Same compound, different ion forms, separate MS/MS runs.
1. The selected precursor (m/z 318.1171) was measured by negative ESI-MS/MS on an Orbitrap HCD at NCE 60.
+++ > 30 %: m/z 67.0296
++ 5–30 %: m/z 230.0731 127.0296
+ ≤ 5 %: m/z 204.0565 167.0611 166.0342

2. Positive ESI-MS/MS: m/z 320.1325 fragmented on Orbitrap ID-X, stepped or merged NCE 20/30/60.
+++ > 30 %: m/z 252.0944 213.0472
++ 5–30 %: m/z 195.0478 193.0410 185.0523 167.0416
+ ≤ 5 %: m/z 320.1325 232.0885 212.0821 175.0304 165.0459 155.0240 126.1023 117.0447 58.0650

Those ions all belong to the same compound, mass 319.1244 from 318.1171 as [M-H]-; 319.1252 from 320.1325 as [M+H]+.
What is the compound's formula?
C15H15F2N5O
Major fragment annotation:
from the [M+H]+ precursor, 252.0944 C12H12F2N3O+, 213.0472 C12H6FN2O+, 175.0304 C9H4FN2O+, 167.0416 C8H5F2N2+, 155.0240 C9H3N2O+
Structure, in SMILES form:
CN(CCn1cccn1)C(=O)c1cccc2[nH]c(C(F)F)nc12
